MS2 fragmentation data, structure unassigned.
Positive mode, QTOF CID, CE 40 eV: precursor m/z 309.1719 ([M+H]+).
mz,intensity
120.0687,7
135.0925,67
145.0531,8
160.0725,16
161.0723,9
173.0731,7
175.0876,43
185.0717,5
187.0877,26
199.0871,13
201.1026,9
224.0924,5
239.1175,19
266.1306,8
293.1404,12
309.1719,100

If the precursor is [M+H]+, then M = 309.1719 - 1.0073 = 308.1646 Da.
23 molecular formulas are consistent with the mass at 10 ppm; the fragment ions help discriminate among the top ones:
C15H21FN4O2 -0.7 ppm, 77%
C16H25N2O2P -2.4 ppm, 77%
C18H20N4O +3.0 ppm, 89%
C8H18F2N10O +4.3 ppm, 81%
The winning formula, C18H20N4O, shows a +3.0 ppm deviation and RDBE 11.
Can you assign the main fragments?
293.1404 C17H17N4O+, loss of CH4
239.1175 C15H15N2O+, loss of C3H6N2
201.1026 C12H13N2O+, loss of C6H8N2
199.0871 C12H11N2O+, loss of C6H10N2
187.0877 C11H11N2O+, loss of C7H10N2
175.0876 C10H11N2O+, loss of C8H10N2
135.0925 C8H11N2+, loss of C10H10N2O
Verdict: COc1ccc2nccc(N3CCC(c4ncc[nH]4)CC3)c2c1 (formula C18H20N4O).
